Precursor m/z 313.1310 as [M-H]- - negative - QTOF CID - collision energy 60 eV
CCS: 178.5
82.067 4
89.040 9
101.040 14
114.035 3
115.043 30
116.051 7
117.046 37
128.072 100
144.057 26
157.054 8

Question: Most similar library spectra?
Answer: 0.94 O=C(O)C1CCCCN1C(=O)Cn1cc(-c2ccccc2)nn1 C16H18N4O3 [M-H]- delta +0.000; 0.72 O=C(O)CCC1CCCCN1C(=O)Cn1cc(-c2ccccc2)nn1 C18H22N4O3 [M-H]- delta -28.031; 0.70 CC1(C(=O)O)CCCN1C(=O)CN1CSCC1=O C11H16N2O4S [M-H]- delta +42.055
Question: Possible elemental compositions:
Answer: C8H20ClFN8O2 (+0.3 ppm), C16H18N4O3 (+1.2 ppm), C9H24ClN6O2P (-1.3 ppm), C15H22O7 (+5.5 ppm); 41 CHNOPSFCl formulas within 10 ppm
Question: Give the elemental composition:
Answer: C16H18N4O3
Question: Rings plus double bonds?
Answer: 10
Question: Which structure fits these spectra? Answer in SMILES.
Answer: C1CCN(C(=O)Cn2cc(-c3ccccc3)nn2)C1(C)C(=O)O
